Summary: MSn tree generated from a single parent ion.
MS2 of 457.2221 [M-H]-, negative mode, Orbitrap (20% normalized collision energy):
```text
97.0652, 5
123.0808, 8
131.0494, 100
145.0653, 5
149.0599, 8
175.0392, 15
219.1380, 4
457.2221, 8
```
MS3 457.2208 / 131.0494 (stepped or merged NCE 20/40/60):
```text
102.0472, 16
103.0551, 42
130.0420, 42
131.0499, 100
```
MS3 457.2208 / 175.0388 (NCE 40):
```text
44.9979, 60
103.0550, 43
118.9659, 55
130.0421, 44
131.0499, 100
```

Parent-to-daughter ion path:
C26H33O7-, minus C17H26O6 gives C9H7O-
C26H33O7-, minus C16H26O4 gives C10H7O3-
{"formula": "C26H34O7", "smiles": "COC1C(OC(=O)C=CC=CC=CC=CC(=O)O)CCC2(CO2)C1C1(C)OC1CC=C(C)C", "name": "fumagillin", "main_family": "Trichocomaceae"}
